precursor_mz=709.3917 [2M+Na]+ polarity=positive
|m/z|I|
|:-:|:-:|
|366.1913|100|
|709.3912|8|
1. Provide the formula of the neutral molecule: C18H25N5O2
2. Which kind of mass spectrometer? Bruker timsTOF Pro 2
3. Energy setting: 20 eV
4. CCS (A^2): 274.9
